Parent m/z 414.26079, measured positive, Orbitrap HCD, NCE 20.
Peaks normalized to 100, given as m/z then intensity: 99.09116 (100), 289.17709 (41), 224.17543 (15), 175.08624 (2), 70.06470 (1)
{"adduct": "[M+H]+", "neutral_mass": "413.2539", "fragments": "289.17709 C14H21N6O+, 224.17543 C12H22N3O+, 99.09116 C5H11N2+", "formula": "C21H31N7O2", "rdbe": "10", "groups": "tertiary amine; urea; benzene ring; piperazine", "smiles": "CCOc1ccc(-n2nnnc2CN2CCN(C(=O)NC3CCCCC3)CC2)cc1"}
